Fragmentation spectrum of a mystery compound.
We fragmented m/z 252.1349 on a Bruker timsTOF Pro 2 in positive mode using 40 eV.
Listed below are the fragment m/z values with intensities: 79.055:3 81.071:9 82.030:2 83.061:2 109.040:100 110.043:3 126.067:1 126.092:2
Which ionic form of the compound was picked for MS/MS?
[M+H]+
What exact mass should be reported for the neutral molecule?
251.1270
Formula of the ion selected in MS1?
C12H18N3O3+
Product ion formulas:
109.040 C5H5N2O+; 81.071 C6H9+; 79.055 C6H7+
Propose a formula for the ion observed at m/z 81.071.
C6H9+
Fragment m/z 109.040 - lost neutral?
C7H13NO2
Molecular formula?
C12H17N3O3
Sum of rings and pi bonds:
6
Q: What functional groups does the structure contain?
carboxylic acid, amide, pyrazole
SMILES:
Cc1[nH]ncc1C(=O)NC1CCC(C(=O)O)CC1
